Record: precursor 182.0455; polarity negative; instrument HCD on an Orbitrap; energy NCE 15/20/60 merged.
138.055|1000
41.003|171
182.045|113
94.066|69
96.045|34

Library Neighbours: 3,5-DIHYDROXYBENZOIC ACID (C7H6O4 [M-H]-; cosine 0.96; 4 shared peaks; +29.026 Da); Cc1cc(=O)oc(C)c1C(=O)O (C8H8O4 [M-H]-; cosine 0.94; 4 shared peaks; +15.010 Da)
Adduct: [M-H]-
Formula: C8H9NO4
Precursor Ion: C8H8NO4-
Fragments: 138.055 C7H8NO2-; 96.045 C5H6NO-; 94.066 C6H8N-; 41.003 C2HO-
Smiles: O=C(O)Cn1c(C)cc(O)cc1=O
